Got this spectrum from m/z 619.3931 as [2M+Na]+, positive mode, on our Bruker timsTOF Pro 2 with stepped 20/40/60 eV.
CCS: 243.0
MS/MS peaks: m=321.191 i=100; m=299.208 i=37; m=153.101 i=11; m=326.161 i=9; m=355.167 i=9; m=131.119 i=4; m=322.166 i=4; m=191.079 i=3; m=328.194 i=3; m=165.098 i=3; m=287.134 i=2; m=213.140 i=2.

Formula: C14H26N4O3
Smiles: CCN(CC)C(=O)CNC(=O)NCC(=O)NC1CCCC1
